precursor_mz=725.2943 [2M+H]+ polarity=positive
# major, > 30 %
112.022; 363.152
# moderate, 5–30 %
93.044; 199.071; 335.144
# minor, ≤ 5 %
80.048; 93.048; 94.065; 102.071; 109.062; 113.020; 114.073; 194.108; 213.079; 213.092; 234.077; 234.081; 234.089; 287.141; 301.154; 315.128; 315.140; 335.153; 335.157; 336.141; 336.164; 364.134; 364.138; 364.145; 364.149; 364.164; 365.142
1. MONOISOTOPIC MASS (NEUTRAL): 362.1437
2. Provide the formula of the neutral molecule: C15H19FN8S
3. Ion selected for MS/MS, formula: C30H39F2N16S2+
4. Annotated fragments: 363.152 C15H20FN8S+; 199.071 C9H12FN2S+; 112.022 C5H6NS+
5. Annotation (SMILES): Cc1ncsc1CN1CC(F)CC1CN(C)c1ccc2nnnn2n1
6. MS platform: Bruker timsTOF Pro 2
7. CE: 40 eV
8. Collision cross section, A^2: 251.1
